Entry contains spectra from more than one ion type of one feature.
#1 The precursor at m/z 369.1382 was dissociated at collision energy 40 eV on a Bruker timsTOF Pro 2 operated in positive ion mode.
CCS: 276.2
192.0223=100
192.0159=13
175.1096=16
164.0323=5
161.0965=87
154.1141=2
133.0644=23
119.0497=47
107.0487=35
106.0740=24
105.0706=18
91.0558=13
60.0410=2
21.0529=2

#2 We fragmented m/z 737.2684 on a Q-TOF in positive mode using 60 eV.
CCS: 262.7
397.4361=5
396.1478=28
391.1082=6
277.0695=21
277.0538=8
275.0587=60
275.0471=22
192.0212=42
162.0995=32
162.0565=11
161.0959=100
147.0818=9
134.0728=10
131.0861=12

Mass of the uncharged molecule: 368.1309 from 369.1382 as [M+H]+, 368.1306 from 737.2684 as [2M+H]+.
1. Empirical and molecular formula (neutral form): C19H20N4O2S
2. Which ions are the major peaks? from the [2M+H]+ precursor, 161.0959 C11H13O+; 147.0818 C10H11O+; 131.0861 C10H11+
3. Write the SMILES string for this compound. s1cc(C(=O)NC2CC(C)(C)Oc3ccccc32)nc1-c1cnn(C)c1
